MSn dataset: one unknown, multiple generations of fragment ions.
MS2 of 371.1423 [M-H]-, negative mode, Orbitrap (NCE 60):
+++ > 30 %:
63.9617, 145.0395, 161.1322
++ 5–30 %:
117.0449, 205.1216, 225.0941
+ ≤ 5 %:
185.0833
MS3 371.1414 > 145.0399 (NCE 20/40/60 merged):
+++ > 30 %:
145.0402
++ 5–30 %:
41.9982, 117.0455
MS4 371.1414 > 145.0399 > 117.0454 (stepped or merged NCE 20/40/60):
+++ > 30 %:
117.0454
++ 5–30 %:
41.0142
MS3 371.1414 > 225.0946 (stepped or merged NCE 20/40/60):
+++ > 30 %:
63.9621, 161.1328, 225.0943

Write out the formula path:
C20H23N2O3S- -(C12H18O2S)-> C8H5N2O- -(CO)-> C7H5N2-
C20H23N2O3S- -(C8H6N2O)-> C12H17O2S-
formula: C20H24N2O3S
smiles: Cc1cc(C(C)(C)C)cc(C)c1S(=O)(=O)N1CC(=O)Nc2ccccc21
